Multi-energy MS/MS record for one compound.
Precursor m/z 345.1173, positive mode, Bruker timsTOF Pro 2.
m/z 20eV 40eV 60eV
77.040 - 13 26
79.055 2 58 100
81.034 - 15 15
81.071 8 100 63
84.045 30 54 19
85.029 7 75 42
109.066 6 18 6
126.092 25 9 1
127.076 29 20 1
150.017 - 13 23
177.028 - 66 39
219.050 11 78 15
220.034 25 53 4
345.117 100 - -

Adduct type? [M+H]+
Which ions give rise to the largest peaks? 219.050 C7H6F3N4O+, 177.028 C6H4F3N2O+, 81.071 C6H9+
Give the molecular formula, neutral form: C14H15F3N4O3
What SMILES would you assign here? n1oc(CCC2CCCO2)nc1-c1cnc(OCC(F)(F)F)cn1
Any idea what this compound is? 2-{5-[2-(oxolan-2-yl)ethyl]-1,2,4-oxadiazol-3-yl}-5-(2,2,2-trifluoroethoxy)pyrazine
